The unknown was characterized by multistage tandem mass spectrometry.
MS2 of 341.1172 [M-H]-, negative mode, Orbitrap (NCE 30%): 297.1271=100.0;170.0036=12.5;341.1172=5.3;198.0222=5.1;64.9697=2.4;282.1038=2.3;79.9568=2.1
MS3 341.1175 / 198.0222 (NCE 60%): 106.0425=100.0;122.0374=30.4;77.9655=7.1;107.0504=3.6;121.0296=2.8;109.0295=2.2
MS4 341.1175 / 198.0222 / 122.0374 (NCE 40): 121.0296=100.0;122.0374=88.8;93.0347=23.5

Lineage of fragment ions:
C15H21N2O5S-, minus C7H13NO2 gives C8H8NO3S-
- Which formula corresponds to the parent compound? C15H22N2O5S
- Write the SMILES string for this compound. COc1ccc(S(=O)(=O)N2CCCN(CC(=O)O)CC2)cc1C
